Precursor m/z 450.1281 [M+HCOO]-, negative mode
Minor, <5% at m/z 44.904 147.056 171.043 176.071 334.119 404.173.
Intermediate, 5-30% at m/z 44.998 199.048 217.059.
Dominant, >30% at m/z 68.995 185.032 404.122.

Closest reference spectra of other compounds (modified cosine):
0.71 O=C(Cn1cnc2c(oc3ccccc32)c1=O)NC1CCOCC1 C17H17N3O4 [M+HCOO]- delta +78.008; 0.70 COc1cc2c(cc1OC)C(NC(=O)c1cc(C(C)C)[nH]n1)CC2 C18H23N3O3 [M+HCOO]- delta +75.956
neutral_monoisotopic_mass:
405.1300
Possible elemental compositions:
C20H18F3N3O3 (-0.3 ppm), C19H29Cl2NO2S (+0.7 ppm), C14H24Cl2F3N5O (-2.7 ppm), C13H24ClN9S2 (+3.5 ppm), C9H21ClF5N7O3 (-3.8 ppm); 77 CHNOPSFCl formulas within 5 ppm
Formula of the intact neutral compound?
C20H18F3N3O3
Give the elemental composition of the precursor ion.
C21H19F3N3O5-
Annotation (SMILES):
O1CCCOc2ccc(CNC(=O)Cn3c(C(F)(F)F)nc4ccccc43)cc21
Assigned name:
N-[(3,4-DIHYDRO-2H-1,5-BENZODIOXEPIN-7-YL)METHYL]-2-[2-(TRIFLUOROMETHYL)-1H-1,3-BENZODIAZOL-1-YL]ACETAMIDE
Which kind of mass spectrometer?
Orbitrap ID-X, MSn scans merged into one pseudo-MS2
Energy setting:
NCE 15/20/40/60 merged
